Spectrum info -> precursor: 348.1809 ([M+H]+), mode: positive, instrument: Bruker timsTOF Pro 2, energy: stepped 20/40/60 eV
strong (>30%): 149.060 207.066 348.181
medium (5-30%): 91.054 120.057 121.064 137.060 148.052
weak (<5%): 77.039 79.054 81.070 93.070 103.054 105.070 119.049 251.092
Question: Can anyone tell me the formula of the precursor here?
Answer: C19H26NO5+
Question: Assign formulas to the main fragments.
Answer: 207.066 C11H11O4+; 149.060 C9H9O2+; 148.052 C9H8O2+; 137.060 C8H9O2+; 121.064 C8H9O+; 120.057 C8H8O+; 91.054 C7H7+; 77.039 C6H5+
Question: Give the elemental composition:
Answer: C19H25NO5
Question: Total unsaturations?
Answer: 8
Question: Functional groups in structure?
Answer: carboxylic acid; amide; benzene ring; morpholine
Question: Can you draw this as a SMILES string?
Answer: Cc1cc(C(=O)N2CCOC3CCCCC32)cc(C)c1OCC(=O)O
Question: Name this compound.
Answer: 2-[2,6-dimethyl-4-(octahydro-2H-1,4-benzoxazine-4-carbonyl)phenoxy]acetic acid
